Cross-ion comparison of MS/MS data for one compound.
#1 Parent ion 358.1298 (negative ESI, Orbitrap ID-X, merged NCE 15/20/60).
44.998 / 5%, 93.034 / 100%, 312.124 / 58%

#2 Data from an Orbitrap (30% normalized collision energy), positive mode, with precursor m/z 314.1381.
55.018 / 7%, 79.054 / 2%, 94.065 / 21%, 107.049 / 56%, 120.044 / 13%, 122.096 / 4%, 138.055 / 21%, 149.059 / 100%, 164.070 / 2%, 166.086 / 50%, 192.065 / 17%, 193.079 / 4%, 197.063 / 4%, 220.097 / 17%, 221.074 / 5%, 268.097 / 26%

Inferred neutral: 313.1316 from 358.1298 as [M+HCOO]-; 313.1308 from 314.1381 as [M+H]+
Formula: C18H19NO4
Fragments: from the [M+H]+ precursor, 268.097 C16H14NO3+, 166.086 C9H12NO2+, 149.059 C9H9O2+, 138.055 C7H8NO2+, 107.049 C7H7O+
Smiles: CCOC(=O)c1cccc(NC(=O)CCOc2ccccc2)c1
